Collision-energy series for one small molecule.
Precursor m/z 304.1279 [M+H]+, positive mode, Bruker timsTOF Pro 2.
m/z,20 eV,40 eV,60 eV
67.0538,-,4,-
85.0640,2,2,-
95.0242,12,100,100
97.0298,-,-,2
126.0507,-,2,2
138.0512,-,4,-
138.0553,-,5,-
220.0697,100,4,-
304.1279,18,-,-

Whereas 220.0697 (C8H9F3N3O+) is the most intense fragment under gentle conditions, 95.0242 (C4H3N2O+) prevails under harsh ones.
For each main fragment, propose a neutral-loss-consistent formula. 220.0697 C8H9F3N3O+; 95.0242 C4H3N2O+. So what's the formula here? C13H16F3N3O2. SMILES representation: O=C(c1ccnn1C1CCOCC1)N1CCC1C(F)(F)F.
